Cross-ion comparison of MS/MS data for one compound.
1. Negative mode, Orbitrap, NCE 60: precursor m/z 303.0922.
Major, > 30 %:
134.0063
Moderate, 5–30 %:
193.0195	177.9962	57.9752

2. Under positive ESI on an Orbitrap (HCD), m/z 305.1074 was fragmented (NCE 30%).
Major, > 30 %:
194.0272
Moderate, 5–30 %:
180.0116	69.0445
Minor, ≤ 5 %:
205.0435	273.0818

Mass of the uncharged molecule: 304.0995 from 303.0922 as [M-H]-; 304.1001 from 305.1074 as [M+H]+.
{"formula": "C14H16N4O2S", "fragments": "from the [M-H]- precursor, 177.9962 C8H4NO2S-, 134.0063 C7H4NS-", "smiles": "COC(=O)c1cc2cc(CNCCn3ccnc3)sc2[nH]1"}
